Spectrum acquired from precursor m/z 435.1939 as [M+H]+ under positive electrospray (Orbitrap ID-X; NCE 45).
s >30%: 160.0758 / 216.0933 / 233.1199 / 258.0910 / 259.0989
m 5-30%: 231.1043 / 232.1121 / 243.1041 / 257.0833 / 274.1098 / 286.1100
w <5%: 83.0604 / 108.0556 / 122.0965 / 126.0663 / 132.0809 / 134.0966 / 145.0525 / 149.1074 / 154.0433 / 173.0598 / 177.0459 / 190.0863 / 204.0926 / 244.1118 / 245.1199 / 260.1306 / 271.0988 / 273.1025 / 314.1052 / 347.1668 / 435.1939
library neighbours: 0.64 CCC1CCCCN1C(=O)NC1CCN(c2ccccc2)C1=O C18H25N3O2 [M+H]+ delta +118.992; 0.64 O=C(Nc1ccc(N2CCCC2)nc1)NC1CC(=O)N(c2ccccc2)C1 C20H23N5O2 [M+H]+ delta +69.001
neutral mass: 434.1867
formula: C23H23FN6O2
class: Azoles / Triazoles
groups: amide, aniline nitrogen, benzene ring, pyrimidine, aryl fluoride
smiles: CCc1ccc(NC(=O)Cn2nc3cc(C)nc(Nc4ccc(F)c(C)c4)n3c2=O)cc1
